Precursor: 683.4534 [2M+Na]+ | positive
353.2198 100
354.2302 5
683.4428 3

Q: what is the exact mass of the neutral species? 330.2307. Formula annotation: C20H30N2O2. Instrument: Bruker timsTOF Pro 2. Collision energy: 20 eV. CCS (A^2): 266.4.
